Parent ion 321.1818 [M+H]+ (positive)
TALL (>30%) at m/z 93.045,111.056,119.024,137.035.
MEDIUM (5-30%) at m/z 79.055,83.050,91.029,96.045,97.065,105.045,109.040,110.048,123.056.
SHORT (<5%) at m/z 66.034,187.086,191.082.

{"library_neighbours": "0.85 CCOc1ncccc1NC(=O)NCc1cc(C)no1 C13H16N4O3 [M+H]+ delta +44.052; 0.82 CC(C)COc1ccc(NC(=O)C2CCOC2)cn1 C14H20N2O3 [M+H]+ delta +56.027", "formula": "C17H24N2O4", "rdbe": "7", "smiles": "C(O)C1(C(=O)Nc2ccc(OC3CCCC3)nc2)CCOCC1", "name": "N-[6-(cyclopentyloxy)pyridin-3-yl]-4-(hydroxymethyl)oxane-4-carboxamide", "instrument": "Bruker timsTOF Pro 2", "collision_energy": "60 eV", "ccs": "185.7"}
